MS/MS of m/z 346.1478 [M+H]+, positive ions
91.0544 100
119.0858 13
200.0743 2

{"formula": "C19H23NO3S", "fragments": "119.0858 C9H11+; 91.0544 C7H7+", "diagnostic_ions": "91.0544 = benzyl/tropylium", "smiles": "CCC(C(=O)NCCS(=O)(=O)Cc1ccccc1)c1ccccc1", "instrument": "Bruker timsTOF Pro 2", "collision_energy": "40 eV", "ccs": "182.0"}
